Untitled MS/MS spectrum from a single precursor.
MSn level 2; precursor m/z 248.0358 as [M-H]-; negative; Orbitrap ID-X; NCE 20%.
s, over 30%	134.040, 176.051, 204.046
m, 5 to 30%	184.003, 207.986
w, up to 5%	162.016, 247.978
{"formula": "C12H8FNO4", "groups": "carboxylic acid; amide; benzene ring; furan; aryl fluoride", "smiles": "O=C(O)c1coc(C(=O)Nc2cccc(F)c2)c1", "name": "5-[(3-fluorophenyl)carbamoyl]furan-3-carboxylic acid"}
